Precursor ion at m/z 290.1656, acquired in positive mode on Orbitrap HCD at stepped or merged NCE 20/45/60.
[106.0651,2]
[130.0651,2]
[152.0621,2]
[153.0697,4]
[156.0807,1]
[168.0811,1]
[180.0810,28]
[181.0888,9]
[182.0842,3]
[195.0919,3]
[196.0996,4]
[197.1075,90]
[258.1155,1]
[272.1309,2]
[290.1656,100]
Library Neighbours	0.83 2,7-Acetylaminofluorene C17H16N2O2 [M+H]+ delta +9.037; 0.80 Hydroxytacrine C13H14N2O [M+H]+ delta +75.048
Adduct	[M+H]+
Formula	C19H19N3
Precursor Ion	C19H20N3+
Class	Benzenoids > Triphenyl compounds
Smiles	Nc1ccc(C(c2ccc(N)cc2)c2ccc(N)cc2)cc1
